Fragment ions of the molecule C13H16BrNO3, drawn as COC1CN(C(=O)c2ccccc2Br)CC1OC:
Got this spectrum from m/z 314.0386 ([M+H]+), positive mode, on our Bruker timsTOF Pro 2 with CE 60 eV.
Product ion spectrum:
{74.0155, 3} C6H2+;{75.0234, 8} C6H3+;{76.0312, 12} C6H4+;{154.9492, 100} C6H4Br+
CCS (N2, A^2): 158.2
